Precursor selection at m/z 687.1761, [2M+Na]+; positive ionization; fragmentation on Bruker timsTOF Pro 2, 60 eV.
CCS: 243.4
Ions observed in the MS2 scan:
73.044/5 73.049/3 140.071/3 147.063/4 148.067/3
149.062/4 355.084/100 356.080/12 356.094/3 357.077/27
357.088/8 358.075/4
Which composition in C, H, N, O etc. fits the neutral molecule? C17H17ClN2O3. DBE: 10. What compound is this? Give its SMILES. c1ccc(C(=O)NC)cc1NC(=O)Cc1cc(Cl)ccc1OC.
